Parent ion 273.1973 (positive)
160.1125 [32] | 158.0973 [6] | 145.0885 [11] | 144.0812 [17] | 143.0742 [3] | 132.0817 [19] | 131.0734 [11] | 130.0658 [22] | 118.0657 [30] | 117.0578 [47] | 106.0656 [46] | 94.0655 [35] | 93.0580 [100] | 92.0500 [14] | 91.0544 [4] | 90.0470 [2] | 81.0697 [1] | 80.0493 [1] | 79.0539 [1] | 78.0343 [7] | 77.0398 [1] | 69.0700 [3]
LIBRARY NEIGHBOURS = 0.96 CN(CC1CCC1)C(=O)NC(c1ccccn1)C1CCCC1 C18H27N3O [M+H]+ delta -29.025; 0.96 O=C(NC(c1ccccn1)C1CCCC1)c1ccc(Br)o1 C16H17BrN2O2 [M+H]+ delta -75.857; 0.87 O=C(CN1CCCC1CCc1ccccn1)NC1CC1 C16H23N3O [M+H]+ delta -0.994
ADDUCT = [M+H]+
FORMULA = C17H24N2O
SMILES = O=C(NC(c1ccccn1)C1CCCC1)C1CCCC1
INSTRUMENT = Bruker timsTOF Pro 2
COLLISION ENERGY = 60 eV
CCS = 167.9
